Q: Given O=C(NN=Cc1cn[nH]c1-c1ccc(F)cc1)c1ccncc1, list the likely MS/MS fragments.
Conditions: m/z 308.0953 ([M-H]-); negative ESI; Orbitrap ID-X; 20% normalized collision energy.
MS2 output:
strong (over 30%):
308.095 [C16H11FN5O-]
medium (5 to 30%):
41.998 [CNO-] 146.035 [C7H4N3O-] 186.047 [C10H5FN3-] 187.062
